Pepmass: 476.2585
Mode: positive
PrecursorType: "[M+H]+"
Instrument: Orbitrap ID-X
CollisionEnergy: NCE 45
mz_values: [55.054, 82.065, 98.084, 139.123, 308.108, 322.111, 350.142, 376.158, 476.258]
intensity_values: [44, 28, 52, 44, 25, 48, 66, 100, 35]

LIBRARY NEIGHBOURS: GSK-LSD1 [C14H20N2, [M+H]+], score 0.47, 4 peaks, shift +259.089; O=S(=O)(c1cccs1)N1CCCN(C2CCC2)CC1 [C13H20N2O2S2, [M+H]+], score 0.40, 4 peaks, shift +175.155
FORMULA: C26H30FN7O
PRECURSOR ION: C26H31FN7O+
FRAGMENTS: 376.158 C21H19FN5O+; 350.142 C19H17FN5O+; 98.084 C5H10N2+
SMILES: COc1cc2c(-c3cnn4cc(N5CCC(N6CCN(C)CC6)CC5)cnc34)ccnc2cc1F
NAME: ALK2-IN-4
